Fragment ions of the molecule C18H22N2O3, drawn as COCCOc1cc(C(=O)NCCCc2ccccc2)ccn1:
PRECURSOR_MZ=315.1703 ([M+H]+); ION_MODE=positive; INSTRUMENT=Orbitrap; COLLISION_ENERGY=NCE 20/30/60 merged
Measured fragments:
59.049 → 38
91.054 → 23
94.028 → 15
96.044 → 4
122.023 → 32
257.128 → 100
283.144 → 17
315.170 → 44
